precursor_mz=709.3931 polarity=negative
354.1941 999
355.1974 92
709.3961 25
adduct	[2M-H]-
formula	C19H25N5O2
fragments	354.1941 C19H24N5O2-
instrument	Bruker timsTOF Pro 2
collision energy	20 eV
ccs	269.2
